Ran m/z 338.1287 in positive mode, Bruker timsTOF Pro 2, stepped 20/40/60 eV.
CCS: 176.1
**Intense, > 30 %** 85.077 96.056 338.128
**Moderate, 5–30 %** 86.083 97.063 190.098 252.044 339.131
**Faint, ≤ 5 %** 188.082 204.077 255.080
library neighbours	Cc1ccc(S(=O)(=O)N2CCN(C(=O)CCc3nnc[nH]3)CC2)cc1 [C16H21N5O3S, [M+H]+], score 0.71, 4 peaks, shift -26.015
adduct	[M+H]+
candidate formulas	C10H22ClF2N3O5 (-0.5 ppm), C14H19N5O3S (+1.7 ppm), C9H14F3N9O2 (-2.5 ppm), C10H19N5O8 (-5.8 ppm), C11H23N5O3S2 (-8.3 ppm); 62 CHNOPSFCl formulas within 10 ppm
formula	C14H19N5O3S
smiles	Cn1ncnc1COc1ccc(S(=O)(=O)N2CCNCC2)cc1
name	1-{4-[(1-methyl-1H-1,2,4-triazol-5-yl)methoxy]benzenesulfonyl}piperazine
